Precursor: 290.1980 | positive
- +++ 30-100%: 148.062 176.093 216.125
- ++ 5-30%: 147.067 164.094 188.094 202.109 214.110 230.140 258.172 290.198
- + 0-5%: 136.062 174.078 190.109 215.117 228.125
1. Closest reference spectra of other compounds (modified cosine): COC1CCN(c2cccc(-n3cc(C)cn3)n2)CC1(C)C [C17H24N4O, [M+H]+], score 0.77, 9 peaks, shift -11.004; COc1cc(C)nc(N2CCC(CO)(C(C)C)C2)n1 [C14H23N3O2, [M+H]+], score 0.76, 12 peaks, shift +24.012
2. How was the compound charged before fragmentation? [M+H]+
3. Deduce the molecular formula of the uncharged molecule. C15H23N5O
4. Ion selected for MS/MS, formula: C15H24N5O+
5. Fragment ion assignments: 258.172 C14H20N5+, 230.140 C12H16N5+, 216.125 C11H14N5+, 202.109 C10H12N5+, 188.094 C9H10N5+, 176.093 C8H10N5+, 164.094 C7H10N5+, 148.062 C6H6N5+
6. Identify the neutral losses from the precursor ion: CH4O (methanol) to 258.172
7. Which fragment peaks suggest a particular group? 136.062 = protonated adenine
8. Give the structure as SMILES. CCn1cnc2c(N3CCC(OC)C(C)(C)C3)ncnc21
9. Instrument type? Bruker timsTOF Pro 2
10. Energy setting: 40 eV
11. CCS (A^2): 168.7
